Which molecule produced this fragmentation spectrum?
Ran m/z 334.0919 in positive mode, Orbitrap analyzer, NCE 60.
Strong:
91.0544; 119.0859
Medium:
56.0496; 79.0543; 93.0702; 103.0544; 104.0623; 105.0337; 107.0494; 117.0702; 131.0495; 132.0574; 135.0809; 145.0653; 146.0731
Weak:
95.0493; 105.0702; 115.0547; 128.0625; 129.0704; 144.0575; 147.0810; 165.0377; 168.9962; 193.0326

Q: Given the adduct [M+H]+, what is the neutral mass? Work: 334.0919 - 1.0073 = 333.0846 Da.
My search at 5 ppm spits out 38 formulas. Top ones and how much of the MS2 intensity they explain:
C14H17F2NO4S 0.0 ppm, 100%
C17H14ClF2N3 +0.6 ppm, 99%
C12H11F4N5O2 -0.8 ppm, 100%
C13H15F3N3O2P -2.3 ppm, 100%
C17H16FNO3S +3.4 ppm, 100%
Tied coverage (C14H17F2NO4S / C12H11F4N5O2). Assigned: C14H17F2NO4S | 0.0 ppm | RDBE 6
Reading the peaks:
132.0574 C9H8O+, loss of C5H10F2NO3S
131.0495 C9H7O+, loss of C5H11F2NO3S
119.0859 C9H11+, loss of C5H7F2NO4S
117.0702 C9H9+, loss of C5H9F2NO4S
91.0544 C7H7+, loss of C7H11F2NO4S; benzyl/tropylium
Compound: CC1(C)Cc2cccc(S(=O)(=O)N3CC(OC(F)F)C3)c2O1; Formula: C14H17F2NO4S
